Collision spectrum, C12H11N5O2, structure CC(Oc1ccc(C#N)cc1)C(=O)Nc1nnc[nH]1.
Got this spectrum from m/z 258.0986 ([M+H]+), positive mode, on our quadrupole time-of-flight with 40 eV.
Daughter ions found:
[146.061, 0.12] / [140.070, 0.07] / [139.062, 0.07] / [130.040, 0.03] / [128.050, 0.07] / [121.051, 0.36] / [119.050, 0.04] / [118.065, 0.07] / [116.049, 0.07] / [112.051, 0.06] / [111.067, 1.00] / [111.030, 0.12] / [102.034, 0.16] / [97.051, 0.15] / [91.054, 0.06] / [84.044, 0.64]
